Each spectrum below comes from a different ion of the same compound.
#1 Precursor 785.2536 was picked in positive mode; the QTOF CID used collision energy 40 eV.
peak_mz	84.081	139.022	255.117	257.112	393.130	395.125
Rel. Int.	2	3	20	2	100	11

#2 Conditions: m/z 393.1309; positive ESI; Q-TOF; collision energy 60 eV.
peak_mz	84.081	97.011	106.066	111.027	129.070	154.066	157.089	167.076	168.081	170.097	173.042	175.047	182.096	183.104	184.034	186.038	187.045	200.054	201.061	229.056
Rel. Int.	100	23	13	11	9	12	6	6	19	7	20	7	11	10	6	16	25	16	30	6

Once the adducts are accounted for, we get 392.1232 from 785.2536 as [2M+H]+, 392.1236 from 393.1309 as [M+H]+.
Q: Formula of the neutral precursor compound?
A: C19H24N2O3S2
Q: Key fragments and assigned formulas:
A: from the [M+H]+ precursor, 200.054 C12H10NS+; 111.027 C6H7S+; 106.066 C7H8N+; 97.011 C5H5S+; 84.081 C5H10N+
Q: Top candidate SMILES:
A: Cc1ccc(S(=O)(=O)N2CCCCC2)cc1NC(=O)CCc1ccsc1
